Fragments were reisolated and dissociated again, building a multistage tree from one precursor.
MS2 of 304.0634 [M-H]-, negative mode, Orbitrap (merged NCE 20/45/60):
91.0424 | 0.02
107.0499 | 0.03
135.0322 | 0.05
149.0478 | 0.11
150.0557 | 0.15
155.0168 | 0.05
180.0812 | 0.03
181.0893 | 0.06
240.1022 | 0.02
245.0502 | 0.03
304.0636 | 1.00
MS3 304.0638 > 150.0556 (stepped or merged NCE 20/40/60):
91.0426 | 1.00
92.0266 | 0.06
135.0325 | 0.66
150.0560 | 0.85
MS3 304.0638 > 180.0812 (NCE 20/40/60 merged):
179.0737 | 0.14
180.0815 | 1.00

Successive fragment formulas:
C15H14NO4S- -(C7H6O2S)-> C8H8NO2-
Q: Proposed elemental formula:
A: C15H15NO4S
Q: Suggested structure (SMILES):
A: COC(=O)c1cccc(NS(=O)(=O)c2ccc(C)cc2)c1
Q: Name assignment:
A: MSAB
